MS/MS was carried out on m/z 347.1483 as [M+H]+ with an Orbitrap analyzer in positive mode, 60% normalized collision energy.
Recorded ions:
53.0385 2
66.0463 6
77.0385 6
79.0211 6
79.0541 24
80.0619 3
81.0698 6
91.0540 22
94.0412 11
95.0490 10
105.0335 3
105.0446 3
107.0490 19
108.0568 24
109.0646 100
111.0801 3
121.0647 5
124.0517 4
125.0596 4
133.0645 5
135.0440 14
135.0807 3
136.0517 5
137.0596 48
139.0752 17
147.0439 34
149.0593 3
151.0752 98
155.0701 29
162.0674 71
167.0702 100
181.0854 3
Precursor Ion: C19H23O6+
Formula: C19H22O6
Rdbe: 9
Class: Phenylpropanoids and polyketides > Flavonoids > Flavans
Groups: alcohol, methoxy, benzene ring
Smiles: COc1cc(OC)c2c(c1)OC(c1ccc(OC)c(OC)c1)C(O)C2
Name: Catechin tetramethylether
